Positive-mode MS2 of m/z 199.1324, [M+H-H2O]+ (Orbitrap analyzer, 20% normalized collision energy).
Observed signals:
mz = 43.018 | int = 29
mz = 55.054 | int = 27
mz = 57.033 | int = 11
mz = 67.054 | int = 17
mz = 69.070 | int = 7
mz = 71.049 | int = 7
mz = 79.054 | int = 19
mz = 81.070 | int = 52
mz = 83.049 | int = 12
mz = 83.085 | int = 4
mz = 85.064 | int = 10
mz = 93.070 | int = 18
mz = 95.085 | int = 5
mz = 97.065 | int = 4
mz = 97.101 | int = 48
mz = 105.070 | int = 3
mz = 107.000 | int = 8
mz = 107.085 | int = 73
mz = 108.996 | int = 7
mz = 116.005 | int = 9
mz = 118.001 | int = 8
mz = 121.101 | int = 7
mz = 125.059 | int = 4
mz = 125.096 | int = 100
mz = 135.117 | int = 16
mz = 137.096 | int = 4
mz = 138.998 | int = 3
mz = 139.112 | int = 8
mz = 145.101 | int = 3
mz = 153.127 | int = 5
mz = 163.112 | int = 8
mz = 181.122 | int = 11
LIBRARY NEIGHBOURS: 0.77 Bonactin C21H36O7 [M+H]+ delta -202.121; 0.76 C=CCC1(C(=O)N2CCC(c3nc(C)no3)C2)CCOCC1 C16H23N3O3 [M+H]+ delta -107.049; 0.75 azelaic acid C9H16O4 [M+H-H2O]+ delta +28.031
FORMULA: C11H20O4
FRAGMENTS: 125.096 C8H13O+; 107.085 C8H11+; 97.101 C7H13+; 81.070 C6H9+; 43.018 C2H3O+
RDBE: 2
CLASS: Oxolanes
NAME: Homononactinic acid
SMILES: CCC(O)CC1CCC(C(C)C(=O)O)O1
